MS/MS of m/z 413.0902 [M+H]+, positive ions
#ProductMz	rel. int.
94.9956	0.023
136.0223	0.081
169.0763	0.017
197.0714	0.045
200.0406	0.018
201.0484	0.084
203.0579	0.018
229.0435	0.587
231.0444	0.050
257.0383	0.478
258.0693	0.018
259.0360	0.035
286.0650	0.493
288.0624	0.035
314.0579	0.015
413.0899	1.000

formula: C17H15F3N4O3S
precursor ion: C17H16F3N4O3S+
smiles: Cc1nc(-c2ccco2)nc2sc(C(=O)NCC(=O)NCC(F)(F)F)c(C)c12
instrument: Bruker timsTOF Pro 2
collision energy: stepped 20/40/60 eV
ccs: 199.5
